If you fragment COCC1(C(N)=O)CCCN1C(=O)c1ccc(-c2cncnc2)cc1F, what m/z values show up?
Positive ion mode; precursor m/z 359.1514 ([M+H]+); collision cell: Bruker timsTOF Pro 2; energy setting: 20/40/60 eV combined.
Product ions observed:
{"peak_mz": [359.1519, 201.0465, 174.0595, 173.0518, 146.0408, 120.0377, 114.0921, 113.0714], "I": [100, 20, 74, 10, 3, 3, 5, 5], "assignment": ["C18H20FN4O3+", "C11H6FN2O+", "C10H7FN2+", "C10H6FN2+", "C9H5FN+", "", "C6H12NO+", "C5H9N2O+"]}
CCS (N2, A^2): 271.9
